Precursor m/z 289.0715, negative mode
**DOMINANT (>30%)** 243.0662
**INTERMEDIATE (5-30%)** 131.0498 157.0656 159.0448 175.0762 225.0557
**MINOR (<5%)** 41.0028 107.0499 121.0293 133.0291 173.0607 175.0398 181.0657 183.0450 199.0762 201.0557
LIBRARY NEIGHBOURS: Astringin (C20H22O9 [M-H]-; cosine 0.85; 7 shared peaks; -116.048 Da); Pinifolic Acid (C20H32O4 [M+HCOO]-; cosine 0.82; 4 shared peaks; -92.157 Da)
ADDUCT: [M+HCOO]-
CANDIDATE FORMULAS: C14H12O4 (-1.1 ppm), C9H13ClN4O2 (+2.4 ppm), C8H13N4O3P (+3.2 ppm); 11 CHNOPSFCl formulas within 5 ppm
FORMULA: C14H12O4
CLASS: Phenylpropanoids and polyketides > Stilbenes
NP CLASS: Shikimates and Phenylpropanoids / Stilbenoids
GROUPS: phenol; benzene ring
NAME: Gnetol
SMILES: Oc1cc(O)cc(C=Cc2c(O)cccc2O)c1
MAIN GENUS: Gnetum
INSTRUMENT: Orbitrap ID-X
COLLISION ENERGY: NCE 15/20/60 merged
